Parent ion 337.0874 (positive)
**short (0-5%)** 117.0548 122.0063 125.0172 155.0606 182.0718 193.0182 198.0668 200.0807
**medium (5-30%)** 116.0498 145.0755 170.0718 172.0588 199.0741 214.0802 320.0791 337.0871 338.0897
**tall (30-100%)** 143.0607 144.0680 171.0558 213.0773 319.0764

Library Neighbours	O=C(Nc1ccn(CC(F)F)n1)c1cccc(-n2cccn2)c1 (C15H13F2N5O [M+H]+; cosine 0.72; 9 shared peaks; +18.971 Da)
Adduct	[M+H]+
Candidate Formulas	C16H12N6OS (+2.4 ppm), C17H14F2O5 (-2.4 ppm), C9H14F5N4O2P (+7.9 ppm), C16H9FN6O2 (+9.0 ppm); 103 CHNOPSFCl formulas within 10 ppm
Formula	C16H12N6OS
Fragments	319.0764 C16H11N6S+; 193.0182 C7H5N4OS+; 171.0558 C10H7N2O+; 170.0718 C10H8N3+; 145.0755 C9H9N2+; 144.0680 C9H8N2+; 143.0607 C9H7N2+
Smiles	n1nc(NC(=O)c2cccc(-n3ccnc3)c2)[nH]c1-c1cccs1
Instrument	Bruker timsTOF Pro 2
Collision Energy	40 eV
Ccs	189.4
